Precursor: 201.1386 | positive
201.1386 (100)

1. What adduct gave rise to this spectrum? [M+H]+
2. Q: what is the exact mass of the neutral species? 200.1313
3. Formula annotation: C13H16N2
4. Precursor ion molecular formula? C13H17N2+
5. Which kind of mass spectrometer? Orbitrap ID-X
6. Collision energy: NCE 20
